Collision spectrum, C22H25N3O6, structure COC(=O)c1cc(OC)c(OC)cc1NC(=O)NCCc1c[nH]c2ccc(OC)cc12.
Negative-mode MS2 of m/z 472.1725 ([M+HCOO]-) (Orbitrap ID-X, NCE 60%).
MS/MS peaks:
336.0969 45
206.0318 100
195.0518 97
191.0079 39
180.0289 87
174.0783 65
163.0136 60
44.9976 90 CHO2-
